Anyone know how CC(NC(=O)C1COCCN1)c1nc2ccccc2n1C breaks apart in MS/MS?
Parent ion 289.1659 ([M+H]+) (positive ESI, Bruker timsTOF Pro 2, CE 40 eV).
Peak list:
major: m/z 159.0924 [C10H11N2+]
moderate: m/z 86.0610 [C4H8NO+] 133.0770 [C8H9N2+]
minor: m/z 131.0611 [C8H7N2+]
